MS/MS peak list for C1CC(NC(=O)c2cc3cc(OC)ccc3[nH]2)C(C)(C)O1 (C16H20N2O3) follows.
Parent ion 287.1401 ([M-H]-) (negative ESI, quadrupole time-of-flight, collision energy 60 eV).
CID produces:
103.043[74] 130.029[28] 131.038[1000]
144.046[65] 145.054[28]
